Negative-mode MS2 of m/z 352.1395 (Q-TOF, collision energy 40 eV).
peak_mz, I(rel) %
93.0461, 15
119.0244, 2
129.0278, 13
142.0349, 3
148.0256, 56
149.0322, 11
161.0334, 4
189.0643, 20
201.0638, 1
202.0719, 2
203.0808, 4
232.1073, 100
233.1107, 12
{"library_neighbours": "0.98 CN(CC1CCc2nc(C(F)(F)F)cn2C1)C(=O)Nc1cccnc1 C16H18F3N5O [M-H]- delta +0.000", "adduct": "[M-H]-", "neutral_mass": "353.1463", "formula": "C16H18F3N5O", "precursor_ion": "C16H17F3N5O-", "fragments": "232.1073 C10H13F3N3-; 203.0808 C9H10F3N2-; 189.0643 C8H8F3N2-; 161.0334 C6H4F3N2-; 93.0461 C5H5N2-", "rdbe": "9", "smiles": "CN(CC1CCc2nc(C(F)(F)F)cn2C1)C(=O)Nc1ccncc1"}
